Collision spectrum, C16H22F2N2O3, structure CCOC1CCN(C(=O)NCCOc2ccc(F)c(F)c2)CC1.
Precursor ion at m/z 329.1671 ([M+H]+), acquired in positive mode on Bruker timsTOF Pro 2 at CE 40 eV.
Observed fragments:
strong (>30%): 128.0714 84.0819
medium (5-30%): 199.1444 153.1028 112.1128 110.0614
weak (<5%): 100.0405 99.0561
Collision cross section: 181.5
